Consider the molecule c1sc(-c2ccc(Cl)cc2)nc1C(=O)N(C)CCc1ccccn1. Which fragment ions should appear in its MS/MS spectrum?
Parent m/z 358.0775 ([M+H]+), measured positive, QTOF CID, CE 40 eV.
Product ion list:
peak_mz      height       assignment
--------------------------------------
78.034       6            C5H4N+
106.065      100          C7H8N+
193.983      2            C9H5ClNS+
221.978      18           C10H5ClNOS+
CCS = 187.1
